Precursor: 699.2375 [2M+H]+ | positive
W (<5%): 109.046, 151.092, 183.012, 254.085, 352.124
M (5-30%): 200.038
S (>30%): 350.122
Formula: C18H20FNO3S
Rdbe: 9
Smiles: CC(C)(CNC(=O)c1cccc(S(C)(=O)=O)c1)c1ccccc1F
Name: N-[2-(2-fluorophenyl)-2-methylpropyl]-3-methanesulfonylbenzamide
Instrument: Bruker timsTOF Pro 2
Collision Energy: 40 eV
Ccs: 256.9
